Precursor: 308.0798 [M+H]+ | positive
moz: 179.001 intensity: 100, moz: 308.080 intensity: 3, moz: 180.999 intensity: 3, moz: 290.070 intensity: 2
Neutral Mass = 307.0724
Candidate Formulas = C14H14ClN3O3 (+0.5 ppm), C12H13N5O3S (-4.5 ppm), C9H20ClF2N3S2 (-9.8 ppm); 60 CHNOPSFCl formulas within 10 ppm
Formula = C14H14ClN3O3
Smiles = O=C(O)CC1CCCN1C(=O)c1cnn2cccc(Cl)c12
Instrument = Bruker timsTOF Pro 2
Collision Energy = 20 eV
Ccs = 163.5
